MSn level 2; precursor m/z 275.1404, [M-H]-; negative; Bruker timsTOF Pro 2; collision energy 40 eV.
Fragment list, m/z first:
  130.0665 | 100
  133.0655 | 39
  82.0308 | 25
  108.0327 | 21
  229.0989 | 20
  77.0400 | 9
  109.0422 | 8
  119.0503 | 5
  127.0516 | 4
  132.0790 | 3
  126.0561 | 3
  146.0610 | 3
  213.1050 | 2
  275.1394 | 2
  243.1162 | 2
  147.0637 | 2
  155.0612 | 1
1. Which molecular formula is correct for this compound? C15H20N2O3
2. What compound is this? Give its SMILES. COCC(C)(NC(=O)C1CCC(=O)N1)c1ccccc1
